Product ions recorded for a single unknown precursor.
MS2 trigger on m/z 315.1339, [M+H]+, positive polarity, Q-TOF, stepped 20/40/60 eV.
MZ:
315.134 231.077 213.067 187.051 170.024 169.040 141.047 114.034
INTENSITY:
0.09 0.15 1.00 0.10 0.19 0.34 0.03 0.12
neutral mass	314.1267
precursor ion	C17H19N2O4+
fragments	231.077 C12H11N2O3+, 213.067 C12H9N2O2+, 187.051 C10H7N2O2+, 170.024 C10H4NO2+, 169.040 C10H5N2O+
formula	C17H18N2O4
rdbe	10
groups	benzene ring, furan, pyrimidine
smiles	O=c1c2oc3ccccc3c2ncn1CCOCC1CCCO1
